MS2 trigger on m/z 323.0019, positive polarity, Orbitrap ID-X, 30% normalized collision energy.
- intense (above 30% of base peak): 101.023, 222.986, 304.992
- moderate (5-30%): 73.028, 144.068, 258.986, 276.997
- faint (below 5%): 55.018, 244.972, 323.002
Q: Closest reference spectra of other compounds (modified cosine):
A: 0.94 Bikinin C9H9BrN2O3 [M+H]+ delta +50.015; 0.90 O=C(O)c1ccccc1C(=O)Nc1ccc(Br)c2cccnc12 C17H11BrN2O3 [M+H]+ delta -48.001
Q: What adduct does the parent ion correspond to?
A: [M+H]+
Q: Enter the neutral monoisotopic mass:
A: 321.9953
Q: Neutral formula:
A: C13H11BrN2O3
Q: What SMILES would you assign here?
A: O=C(O)CCC(=O)Nc1ccc(Br)c2cccnc12
